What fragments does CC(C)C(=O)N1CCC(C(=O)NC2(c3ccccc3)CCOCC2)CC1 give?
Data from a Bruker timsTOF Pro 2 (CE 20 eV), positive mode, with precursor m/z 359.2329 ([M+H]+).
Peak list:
# above 30% of base peak
161.0968 [C11H13O+] 199.1445 [C10H19N2O2+]
# 5-30%
112.0761 [C6H10NO+] 129.1030 [C6H13N2O+] 143.0862 [C11H11+] 359.2334 [C21H31N2O3+]
# below 5%
91.0548 [C7H7+] 117.0702 [C9H9+] 131.0860 [C10H11+] 182.1184 [C10H16NO2+]
